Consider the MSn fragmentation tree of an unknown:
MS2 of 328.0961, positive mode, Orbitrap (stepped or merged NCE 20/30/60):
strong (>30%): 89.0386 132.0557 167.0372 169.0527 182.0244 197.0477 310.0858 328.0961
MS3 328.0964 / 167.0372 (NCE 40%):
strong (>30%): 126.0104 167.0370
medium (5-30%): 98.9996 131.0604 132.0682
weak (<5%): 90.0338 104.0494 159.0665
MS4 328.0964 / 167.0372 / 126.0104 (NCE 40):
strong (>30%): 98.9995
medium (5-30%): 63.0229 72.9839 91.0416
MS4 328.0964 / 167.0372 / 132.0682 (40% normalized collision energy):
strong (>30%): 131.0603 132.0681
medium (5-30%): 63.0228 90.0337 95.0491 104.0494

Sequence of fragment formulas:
C16H15ClN5O+, minus C8H7N3O gives C8H8ClN2+, minus C2H3N gives C6H5ClN+
C16H15ClN5O+, minus C8H7N3O gives C8H8ClN2+, minus Cl gives C8H8N2+
Q: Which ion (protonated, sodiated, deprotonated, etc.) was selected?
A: [M+H]+
Q: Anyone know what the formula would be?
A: C16H14ClN5O
Q: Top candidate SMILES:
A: CN(C)c1c(Cl)cccc1NC(=O)c1nnc2ccccc2n1
